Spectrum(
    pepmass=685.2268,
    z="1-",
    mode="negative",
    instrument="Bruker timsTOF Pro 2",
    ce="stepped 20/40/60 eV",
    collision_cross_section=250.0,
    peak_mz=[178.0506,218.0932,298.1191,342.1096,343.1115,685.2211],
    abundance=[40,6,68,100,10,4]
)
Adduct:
[2M-H]-
What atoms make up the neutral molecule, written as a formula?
C17H17N3O5
RDB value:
11
Annotated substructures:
carboxylic acid, amide, lactam, pyridine, furan
Output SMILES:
O=C(O)c1ccc(CNC(=O)C2CC(=O)N(Cc3ccccn3)C2)o1
